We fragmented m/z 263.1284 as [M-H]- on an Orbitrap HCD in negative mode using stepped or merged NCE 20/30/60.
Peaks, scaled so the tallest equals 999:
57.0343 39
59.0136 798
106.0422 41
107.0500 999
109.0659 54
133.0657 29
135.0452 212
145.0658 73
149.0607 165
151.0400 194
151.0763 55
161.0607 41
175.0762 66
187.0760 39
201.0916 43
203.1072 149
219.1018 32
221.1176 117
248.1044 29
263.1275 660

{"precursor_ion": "C15H19O4-", "fragments": "221.1176 C13H17O3-, 203.1072 C13H15O2-, 149.0607 C9H9O2-, 135.0452 C8H7O2-, 107.0500 C7H7O-", "formula": "C15H20O4", "rdbe": "6", "groups": "ketone; phenol; alcohol; benzene ring", "name": "Ligustiphenol", "smiles": "Cc1ccc(C(C)(O)C(=O)C=CC(C)(C)O)c(O)c1"}
